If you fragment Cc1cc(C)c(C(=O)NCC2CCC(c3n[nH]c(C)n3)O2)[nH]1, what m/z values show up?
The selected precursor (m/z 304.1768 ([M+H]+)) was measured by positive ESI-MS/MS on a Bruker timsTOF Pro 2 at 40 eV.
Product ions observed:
(82.066, 3) C5H8N+; (84.056, 7) C3H6N3+; (94.066, 7) C6H8N+; (96.081, 3) C6H10N+; (98.072, 2) C4H8N3+; (100.076, 5) C5H10NO+; (110.072, 7) C5H8N3+; (112.051, 5) C4H6N3O+; (122.063, 100); (124.088, 6) C6H10N3+; (136.088, 10) C7H10N3+; (138.103, 7) C7H12N3+; (148.088, 60) C8H10N3+; (165.114, 22) C8H13N4+; (166.099, 63) C8H12N3O+; (183.125, 57) C8H15N4O+
Ion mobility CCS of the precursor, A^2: 174.3
